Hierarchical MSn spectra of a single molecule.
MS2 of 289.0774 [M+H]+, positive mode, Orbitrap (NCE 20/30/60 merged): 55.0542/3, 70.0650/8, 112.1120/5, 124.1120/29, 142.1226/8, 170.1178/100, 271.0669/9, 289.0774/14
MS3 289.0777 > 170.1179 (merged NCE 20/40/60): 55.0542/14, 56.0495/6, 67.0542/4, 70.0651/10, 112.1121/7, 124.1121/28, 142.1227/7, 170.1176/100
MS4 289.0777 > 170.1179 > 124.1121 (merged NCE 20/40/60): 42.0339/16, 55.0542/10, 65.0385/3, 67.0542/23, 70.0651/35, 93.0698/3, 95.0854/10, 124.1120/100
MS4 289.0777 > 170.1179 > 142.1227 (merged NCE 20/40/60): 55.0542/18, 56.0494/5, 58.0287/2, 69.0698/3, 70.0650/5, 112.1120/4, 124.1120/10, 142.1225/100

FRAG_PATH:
C12H18ClN2O2S+ -(C3H2ClNS)-> C9H16NO2+ -(CH2O2)-> C8H14N+
C12H18ClN2O2S+ -(C3H2ClNS)-> C9H16NO2+ -(CO)-> C8H16NO+
FORMULA	C12H17ClN2O2S
SMILES	CCC1(C(=O)O)CCN(Cc2ncc(Cl)s2)CC1
NAME	1-[(5-chloro-1,3-thiazol-2-yl)methyl]-4-ethylpiperidine-4-carboxylic acid
